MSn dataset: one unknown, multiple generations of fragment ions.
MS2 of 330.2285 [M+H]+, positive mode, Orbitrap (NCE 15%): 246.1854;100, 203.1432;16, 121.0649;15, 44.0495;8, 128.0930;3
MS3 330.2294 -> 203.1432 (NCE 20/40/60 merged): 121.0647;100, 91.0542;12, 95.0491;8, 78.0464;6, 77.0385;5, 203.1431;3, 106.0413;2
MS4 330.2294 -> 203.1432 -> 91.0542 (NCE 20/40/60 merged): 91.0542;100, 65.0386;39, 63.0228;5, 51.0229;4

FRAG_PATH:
C18H28N5O+ -(C4H9N5)-> C14H19O+ -(C7H12O)-> C7H7+
- Suggest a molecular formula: C18H27N5O
- Identify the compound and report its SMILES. COc1ccc(C2(CNC(C)c3nnnn3C)CCCCC2)cc1
